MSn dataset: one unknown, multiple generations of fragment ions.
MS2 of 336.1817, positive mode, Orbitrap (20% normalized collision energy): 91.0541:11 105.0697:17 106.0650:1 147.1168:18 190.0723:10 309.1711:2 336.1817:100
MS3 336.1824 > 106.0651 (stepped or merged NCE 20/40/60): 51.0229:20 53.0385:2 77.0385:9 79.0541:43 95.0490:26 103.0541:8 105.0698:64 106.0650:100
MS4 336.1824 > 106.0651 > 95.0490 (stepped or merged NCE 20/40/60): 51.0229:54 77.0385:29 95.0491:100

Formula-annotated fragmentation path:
C19H22N5O+ -(C12H14N4O)-> C7H8N+
- Ion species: [M+H]+
- Give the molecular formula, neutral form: C19H21N5O
- Inferred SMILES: CC(C)(C)C(NC(=O)c1ccnc(-n2cncn2)c1)c1ccccc1
